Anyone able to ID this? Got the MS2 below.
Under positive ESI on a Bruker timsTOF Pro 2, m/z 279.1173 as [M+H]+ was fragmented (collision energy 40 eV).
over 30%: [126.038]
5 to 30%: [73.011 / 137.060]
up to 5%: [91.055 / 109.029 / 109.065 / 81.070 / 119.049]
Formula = C14H18N2O2S
Smiles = Cc1cnc(C(C)NC(=O)c2occc2C(C)C)s1
